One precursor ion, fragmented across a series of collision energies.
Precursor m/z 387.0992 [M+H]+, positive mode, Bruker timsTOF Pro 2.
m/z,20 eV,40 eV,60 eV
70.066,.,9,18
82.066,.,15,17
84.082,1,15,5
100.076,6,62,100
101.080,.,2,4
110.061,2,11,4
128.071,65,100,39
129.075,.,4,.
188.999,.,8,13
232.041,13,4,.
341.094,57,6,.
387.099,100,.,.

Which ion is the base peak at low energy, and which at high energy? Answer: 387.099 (C16H21Cl2N4O3+) and 100.076 (C5H10NO+), respectively.
State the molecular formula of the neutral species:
C16H20Cl2N4O3
Please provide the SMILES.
O=C(O)C1CCCN1CC(=O)N1CCN(c2ncc(Cl)cc2Cl)CC1
